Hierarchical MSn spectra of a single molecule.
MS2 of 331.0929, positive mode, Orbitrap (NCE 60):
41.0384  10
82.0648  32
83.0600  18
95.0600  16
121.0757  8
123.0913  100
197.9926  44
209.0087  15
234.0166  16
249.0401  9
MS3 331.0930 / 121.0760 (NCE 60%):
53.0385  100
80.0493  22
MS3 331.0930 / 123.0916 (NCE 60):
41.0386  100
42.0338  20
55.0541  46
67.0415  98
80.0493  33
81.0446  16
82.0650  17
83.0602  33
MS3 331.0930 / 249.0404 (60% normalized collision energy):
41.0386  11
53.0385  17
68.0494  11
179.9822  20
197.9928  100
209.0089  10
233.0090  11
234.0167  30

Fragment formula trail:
C14H15ClF3N4+, minus C7H6ClF3N2 gives C7H9N2+
C14H15ClF3N4+, minus C7H4ClF3N2 gives C7H11N2+
C14H15ClF3N4+, minus C4H6N2 gives C10H9ClF3N2+
- Note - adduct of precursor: [M+H]+
- What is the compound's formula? C14H14ClF3N4
- Any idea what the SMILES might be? Cc1nccn1CC1CN(c2ncc(C(F)(F)F)cc2Cl)C1
